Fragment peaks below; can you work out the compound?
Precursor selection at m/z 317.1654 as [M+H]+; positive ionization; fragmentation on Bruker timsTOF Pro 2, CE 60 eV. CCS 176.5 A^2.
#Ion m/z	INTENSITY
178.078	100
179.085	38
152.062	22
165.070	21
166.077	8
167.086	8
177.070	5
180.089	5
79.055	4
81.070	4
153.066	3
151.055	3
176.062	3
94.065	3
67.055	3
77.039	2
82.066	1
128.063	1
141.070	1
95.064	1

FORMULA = C21H20N2O
SMILES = N#CC1(C(=O)N2Cc3ccccc3-c3ccccc3C2)CCCC1
NAME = 1-{9-azatricyclo[9.4.0.0,2,7]pentadeca-1(15),2,4,6,11,13-hexaene-9-carbonyl}cyclopentane-1-carbonitrile
